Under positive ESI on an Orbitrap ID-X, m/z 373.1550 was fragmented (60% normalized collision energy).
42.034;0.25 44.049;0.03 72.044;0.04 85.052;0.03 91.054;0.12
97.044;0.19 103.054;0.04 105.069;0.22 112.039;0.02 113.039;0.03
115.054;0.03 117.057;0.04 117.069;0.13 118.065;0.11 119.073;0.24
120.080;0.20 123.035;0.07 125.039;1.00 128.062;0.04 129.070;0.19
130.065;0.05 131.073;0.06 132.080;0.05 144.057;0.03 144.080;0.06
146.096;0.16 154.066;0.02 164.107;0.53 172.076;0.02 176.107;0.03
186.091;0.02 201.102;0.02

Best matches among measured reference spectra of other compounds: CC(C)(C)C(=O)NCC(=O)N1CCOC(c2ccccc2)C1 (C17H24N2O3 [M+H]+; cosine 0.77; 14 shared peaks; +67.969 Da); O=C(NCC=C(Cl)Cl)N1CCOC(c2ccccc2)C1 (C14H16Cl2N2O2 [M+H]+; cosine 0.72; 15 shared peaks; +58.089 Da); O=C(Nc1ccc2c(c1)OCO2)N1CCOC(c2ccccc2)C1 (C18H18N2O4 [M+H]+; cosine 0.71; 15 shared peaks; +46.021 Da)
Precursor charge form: [M+H]+
Formula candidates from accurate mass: C17H34Cl2S2 (-0.5 ppm), C17H26Cl2N4O (-1.7 ppm), C20H21FN2O4 (-2.2 ppm); 49 CHNOPSFCl formulas within 5 ppm
Molecular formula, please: C20H21FN2O4
Identify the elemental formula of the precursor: C20H22FN2O4+
Interpreted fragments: 164.107 C10H14NO+, 125.039 C7H6FO+, 119.073 C8H9N+, 105.069 C8H9+, 42.034 C2H4N+
Identify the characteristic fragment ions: 91.054 = benzyl/tropylium
Write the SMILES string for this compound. C1C(c2ccccc2)OCCN1C(=O)CNC(=O)COc1ccc(F)cc1
